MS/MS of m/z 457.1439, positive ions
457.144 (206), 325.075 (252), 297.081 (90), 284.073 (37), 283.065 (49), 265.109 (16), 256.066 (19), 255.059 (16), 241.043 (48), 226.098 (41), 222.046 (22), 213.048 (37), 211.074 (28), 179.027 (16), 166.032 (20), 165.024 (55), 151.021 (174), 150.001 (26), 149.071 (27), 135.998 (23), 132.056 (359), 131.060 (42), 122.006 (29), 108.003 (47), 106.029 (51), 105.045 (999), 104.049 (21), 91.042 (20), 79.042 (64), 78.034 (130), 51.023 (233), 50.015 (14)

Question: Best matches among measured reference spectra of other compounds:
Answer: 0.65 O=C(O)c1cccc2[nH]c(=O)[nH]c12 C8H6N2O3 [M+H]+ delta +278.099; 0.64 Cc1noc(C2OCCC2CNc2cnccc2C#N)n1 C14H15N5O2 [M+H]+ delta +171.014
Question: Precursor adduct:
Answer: [M+H]+
Question: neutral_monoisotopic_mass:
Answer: 456.1368
Question: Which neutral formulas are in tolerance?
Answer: C24H20N6O2S (-0.5 ppm), C13H25FN8O5S2 (-1.6 ppm), C21H26F6S2 (-3.0 ppm); 162 CHNOPSFCl formulas within 5 ppm
Question: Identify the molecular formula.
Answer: C24H20N6O2S
Question: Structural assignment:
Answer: COc1ccc(-n2c(SCc3nc(-c4ccc(C)cc4)no3)nnc2-c2ccncc2)cc1
Question: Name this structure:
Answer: JW74
Question: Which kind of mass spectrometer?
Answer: Orbitrap ID-X, MSn scans merged into one pseudo-MS2
Question: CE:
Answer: NCE 20/30/40/45/60 merged
